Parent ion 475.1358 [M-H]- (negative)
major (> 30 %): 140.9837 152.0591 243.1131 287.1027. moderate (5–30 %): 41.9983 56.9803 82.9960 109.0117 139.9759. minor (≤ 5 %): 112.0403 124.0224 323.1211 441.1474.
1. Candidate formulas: C23H28N2O5S2 (-1.9 ppm), C12H21F4N10O4P (+2.1 ppm), C16H25N6O9P (+2.1 ppm), C15H20F3N10O3P (+4.5 ppm), C16H29ClN2O12 (+4.6 ppm); 189 CHNOPSFCl formulas within 5 ppm
2. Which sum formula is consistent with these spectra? C23H28N2O5S2
3. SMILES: CCOC(=O)C(CCc1ccccc1)NC1CSC(c2cccs2)CN(CC(=O)O)C1=O
4. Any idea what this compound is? Temocapril
5. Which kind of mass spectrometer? Orbitrap ID-X, MSn scans merged into one pseudo-MS2
6. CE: stepped or merged NCE 15/20/40/60
